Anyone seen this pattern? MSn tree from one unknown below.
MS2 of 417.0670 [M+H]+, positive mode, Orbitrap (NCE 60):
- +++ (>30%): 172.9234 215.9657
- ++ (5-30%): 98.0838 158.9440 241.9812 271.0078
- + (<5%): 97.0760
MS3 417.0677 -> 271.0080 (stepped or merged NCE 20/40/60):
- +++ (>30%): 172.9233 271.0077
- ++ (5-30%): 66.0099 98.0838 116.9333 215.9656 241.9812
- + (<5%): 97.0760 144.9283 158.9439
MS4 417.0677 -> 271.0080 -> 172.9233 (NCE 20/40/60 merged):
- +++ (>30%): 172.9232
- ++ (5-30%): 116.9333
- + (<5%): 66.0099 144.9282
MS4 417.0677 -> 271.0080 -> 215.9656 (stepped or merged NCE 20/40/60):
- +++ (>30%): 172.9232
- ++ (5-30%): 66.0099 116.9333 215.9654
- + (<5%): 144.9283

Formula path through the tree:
C17H18BrN6O2+ -(C7H6N4)-> C10H12BrN2O2+ -(C5H10N2)-> C5H2BrO2+
C17H18BrN6O2+ -(C7H6N4)-> C10H12BrN2O2+ -(C3H5N)-> C7H7BrNO2+
{"formula": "C17H17BrN6O2", "smiles": "O=C(c1ccc(Br)o1)N1CCN(Cc2nnnn2-c2ccccc2)CC1"}
